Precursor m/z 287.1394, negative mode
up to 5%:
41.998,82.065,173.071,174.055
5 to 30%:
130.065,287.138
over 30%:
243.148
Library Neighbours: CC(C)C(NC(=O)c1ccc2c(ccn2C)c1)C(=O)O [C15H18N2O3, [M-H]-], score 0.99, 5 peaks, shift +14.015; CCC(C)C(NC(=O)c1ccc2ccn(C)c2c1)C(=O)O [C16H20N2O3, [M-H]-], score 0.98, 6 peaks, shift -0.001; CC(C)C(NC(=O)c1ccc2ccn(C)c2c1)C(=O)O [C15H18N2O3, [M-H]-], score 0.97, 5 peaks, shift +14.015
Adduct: [M-H]-
Formula: C16H20N2O3
Fragments: 243.148 C15H19N2O-, 130.065 C9H8N-, 41.998 CNO-
Rdbe: 8
Smiles: C(C)(CC)C(NC(=O)c1ccc2c(ccn2C)c1)C(=O)O
Instrument: Orbitrap ID-X
Collision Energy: NCE 30
